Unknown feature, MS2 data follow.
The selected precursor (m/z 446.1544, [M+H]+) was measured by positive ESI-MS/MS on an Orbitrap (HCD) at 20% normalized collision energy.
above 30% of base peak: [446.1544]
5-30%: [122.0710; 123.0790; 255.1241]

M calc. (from [M+H]+): 446.1544 - 1.0073 = 445.1471 Da
formula_candidates=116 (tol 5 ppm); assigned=C20H18F3N7O2; error=-0.6 ppm; rdbe=14
Proposed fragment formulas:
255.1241 C14H15N4O+, loss of C6H4F3N3O
122.0710 C6H8N3+, loss of C14H11F3N4O2
The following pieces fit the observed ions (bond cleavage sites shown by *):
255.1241 *n1ccc2cc(Oc3cc(CNC)ncn3)ccc21
122.0710 *c1cc(CNC)ncn1
Which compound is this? Acrizanib, C20H18F3N7O2, SMILES CNCc1cc(Oc2ccc3c(ccn3C(=O)Nc3cc(C(F)(F)F)n(C)n3)c2)ncn1.
